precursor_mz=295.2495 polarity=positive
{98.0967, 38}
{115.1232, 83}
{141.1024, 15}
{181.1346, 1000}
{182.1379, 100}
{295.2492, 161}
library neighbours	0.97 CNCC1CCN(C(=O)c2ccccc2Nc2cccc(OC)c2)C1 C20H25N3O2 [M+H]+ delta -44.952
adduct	[M+H]+
candidate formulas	C16H30N4O (+0.9 ppm), C13H31FN4O2 (-3.0 ppm), C9H27FN10 (+6.1 ppm)
formula	C16H30N4O
smiles	NC1CCCCC1NC(=O)NC1CCN(CC2CC2)CC1
instrument	Bruker timsTOF Pro 2
collision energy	20 eV
ccs	175.4
